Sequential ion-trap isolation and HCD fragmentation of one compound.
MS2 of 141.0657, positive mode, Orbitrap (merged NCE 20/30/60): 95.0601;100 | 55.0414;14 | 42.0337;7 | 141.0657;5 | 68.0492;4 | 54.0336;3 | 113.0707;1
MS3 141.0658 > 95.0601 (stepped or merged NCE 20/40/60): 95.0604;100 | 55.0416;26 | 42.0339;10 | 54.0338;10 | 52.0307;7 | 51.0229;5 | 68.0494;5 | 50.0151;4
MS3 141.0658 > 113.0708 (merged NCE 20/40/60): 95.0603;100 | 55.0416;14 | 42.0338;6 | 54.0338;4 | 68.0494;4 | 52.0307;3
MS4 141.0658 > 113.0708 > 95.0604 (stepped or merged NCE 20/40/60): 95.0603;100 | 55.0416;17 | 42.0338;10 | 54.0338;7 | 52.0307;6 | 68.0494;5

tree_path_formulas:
C6H9N2O2+ -(CH2O2)-> C5H7N2+
C6H9N2O2+ -(CO)-> C5H9N2O+ -(H2O)-> C5H7N2+
Q: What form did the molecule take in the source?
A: [M+H]+
Q: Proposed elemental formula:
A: C6H8N2O2
Q: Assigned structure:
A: Cn1ccc(CC(=O)O)n1
Q: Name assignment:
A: (1-methyl-1H-pyrazol-3-yl)acetic acid
